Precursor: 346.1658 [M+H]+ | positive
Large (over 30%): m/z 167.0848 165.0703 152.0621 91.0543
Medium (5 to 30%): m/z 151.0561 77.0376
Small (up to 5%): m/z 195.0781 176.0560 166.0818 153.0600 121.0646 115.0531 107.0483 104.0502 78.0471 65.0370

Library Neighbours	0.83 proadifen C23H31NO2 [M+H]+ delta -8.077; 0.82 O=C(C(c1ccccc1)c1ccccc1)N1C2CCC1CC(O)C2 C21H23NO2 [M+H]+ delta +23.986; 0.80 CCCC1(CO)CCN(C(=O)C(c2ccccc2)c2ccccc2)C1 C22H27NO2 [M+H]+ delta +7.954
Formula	C19H23NO5
Precursor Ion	C19H24NO5+
Fragments	165.0703 C13H9+, 152.0621 C12H8+, 91.0543 C7H7+
Diagnostic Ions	107.0483 = hydroxybenzyl, 91.0543 = benzyl/tropylium, 77.0376 = phenyl
Groups	amide, alcohol, methoxy, benzene ring
Smiles	COc1cc(CNC(=O)C(C)(O)CO)ccc1OCc1ccccc1
Instrument	Bruker timsTOF Pro 2
Collision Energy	60 eV
Ccs	179.7
